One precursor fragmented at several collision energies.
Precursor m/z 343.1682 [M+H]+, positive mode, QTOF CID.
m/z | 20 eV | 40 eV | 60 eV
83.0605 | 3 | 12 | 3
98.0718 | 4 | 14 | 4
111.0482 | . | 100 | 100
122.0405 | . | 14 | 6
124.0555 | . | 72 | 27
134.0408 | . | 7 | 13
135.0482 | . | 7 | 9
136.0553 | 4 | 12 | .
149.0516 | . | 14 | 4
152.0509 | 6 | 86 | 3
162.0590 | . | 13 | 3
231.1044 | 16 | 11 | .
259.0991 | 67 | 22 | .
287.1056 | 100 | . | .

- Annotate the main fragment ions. 287.1056 C13H12FN6O+; 98.0718 C4H8N3+; 83.0605 C4H7N2+
- Give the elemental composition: C17H19FN6O
- SMILES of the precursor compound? Cc1cc(NC(=O)c2cn(-c3ccc(F)cc3)nn2)n(C(C)(C)C)n1
